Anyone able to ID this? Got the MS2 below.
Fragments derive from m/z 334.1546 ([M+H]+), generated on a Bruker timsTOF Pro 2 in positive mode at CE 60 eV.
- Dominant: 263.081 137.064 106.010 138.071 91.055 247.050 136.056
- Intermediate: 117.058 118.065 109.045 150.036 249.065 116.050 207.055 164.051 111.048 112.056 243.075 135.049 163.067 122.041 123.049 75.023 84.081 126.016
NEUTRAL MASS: 333.1464
FORMULA: C15H19F4N3O
RDBE: 6
GROUPS: amide, tertiary amine, aniline nitrogen, benzene ring, piperazine, trifluoromethyl, aryl fluoride
SMILES: CCN1CCN(c2ccc(C(=O)NCC(F)(F)F)cc2F)CC1
